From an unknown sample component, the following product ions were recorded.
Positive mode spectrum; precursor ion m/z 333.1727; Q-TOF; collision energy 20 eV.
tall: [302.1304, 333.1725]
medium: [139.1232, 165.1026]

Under [M+H]+, neutral M equals 333.1727 - 1.0073 = 332.1654 Da.
Mass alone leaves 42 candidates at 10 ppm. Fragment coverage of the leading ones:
C17H21FN4O2 +1.7 ppm, 100%
C20H20N4O +5.2 ppm, 100%
C12H19F3N8 -9.2 ppm, 100%
C13H17FN10 +9.8 ppm, 100%
Fragment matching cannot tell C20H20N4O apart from C17H21FN4O2; the correct formula is C17H21FN4O2 (+1.7 ppm, RDBE 9).
The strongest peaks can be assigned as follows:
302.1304 C16H17FN3O2+, loss of methylamine (CH5N)
165.1026 C9H13N2O+, loss of C8H9FN2O
139.1232 C8H15N2+, loss of C9H7FN2O2
Putative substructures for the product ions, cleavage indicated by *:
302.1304 *C(=O)c1cc(NC(=O)c2c(C)nn(CCC)c2C)ccc1F
165.1026 *C(=O)c1c(C)nn(CCC)c1C
139.1232 *c1c(C)nn(CCC)c1C
What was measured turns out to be CCCn1nc(C)c(C(=O)Nc2ccc(F)c(C(=O)NC)c2)c1C, i.e. C17H21FN4O2.
